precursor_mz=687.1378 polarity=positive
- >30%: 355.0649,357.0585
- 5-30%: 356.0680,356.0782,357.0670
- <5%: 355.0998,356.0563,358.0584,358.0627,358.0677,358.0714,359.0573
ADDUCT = [2M+Na]+
NEUTRAL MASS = 332.0739
FORMULA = C14H15ClF2N2O3
INSTRUMENT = Bruker timsTOF Pro 2
COLLISION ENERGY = 40 eV
CCS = 233.6
